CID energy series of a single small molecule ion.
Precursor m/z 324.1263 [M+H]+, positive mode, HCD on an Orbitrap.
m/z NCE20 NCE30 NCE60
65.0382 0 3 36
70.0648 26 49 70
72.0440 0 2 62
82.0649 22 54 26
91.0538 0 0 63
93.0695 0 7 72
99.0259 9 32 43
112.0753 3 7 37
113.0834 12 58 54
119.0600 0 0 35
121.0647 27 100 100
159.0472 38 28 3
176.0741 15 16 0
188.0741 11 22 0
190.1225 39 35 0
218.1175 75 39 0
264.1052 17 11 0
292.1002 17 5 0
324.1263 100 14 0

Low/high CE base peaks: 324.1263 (C16H22NO4S+) / 121.0647 (C8H9O+).
Write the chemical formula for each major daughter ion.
292.1002 C15H18NO3S+; 264.1052 C14H18NO2S+; 218.1175 C13H16NO2+; 190.1225 C12H16NO+; 188.0741 C8H14NO2S+; 176.0741 C7H14NO2S+; 159.0472 C7H11O2S+; 121.0647 C8H9O+
Provide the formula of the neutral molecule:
C16H21NO4S
Deduced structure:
S(CC(=O)OC)C1CCN(C(=O)COc2ccc(C)cc2)C1
